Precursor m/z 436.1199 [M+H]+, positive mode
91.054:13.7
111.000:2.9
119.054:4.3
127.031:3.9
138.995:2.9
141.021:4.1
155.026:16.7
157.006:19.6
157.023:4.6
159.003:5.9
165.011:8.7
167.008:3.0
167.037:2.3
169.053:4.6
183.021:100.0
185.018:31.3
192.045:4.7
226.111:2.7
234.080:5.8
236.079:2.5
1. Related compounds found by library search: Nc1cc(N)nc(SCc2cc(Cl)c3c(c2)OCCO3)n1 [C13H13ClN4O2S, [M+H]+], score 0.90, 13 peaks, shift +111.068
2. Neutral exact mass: 435.1116
3. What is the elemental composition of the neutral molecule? C21H23Cl2N3O3
4. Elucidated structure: CN1CCN(c2ccc(Cl)cc2NC(=O)Cc2cc(Cl)c3c(c2)OCCO3)CC1
5. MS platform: Bruker timsTOF Pro 2
6. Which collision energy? 60 eV
7. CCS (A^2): 202.1
